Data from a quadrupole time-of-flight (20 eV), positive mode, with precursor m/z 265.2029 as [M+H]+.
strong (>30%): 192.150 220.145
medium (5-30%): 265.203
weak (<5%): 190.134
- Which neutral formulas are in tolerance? C11H25FN4O2 (-2.0 ppm), C14H24N4O (+2.3 ppm), C12H29N2O2P (-3.9 ppm), C13H29ClN2O (-4.6 ppm); 6 CHNOPSFCl formulas within 10 ppm
- Chemical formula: C14H24N4O
- What's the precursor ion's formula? C14H25N4O+
- Major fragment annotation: 220.145 C12H18N3O+; 192.150 C11H18N3+
- Give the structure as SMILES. CCNC(=O)CNc1nc(C)c(CC(C)C)c(C)n1
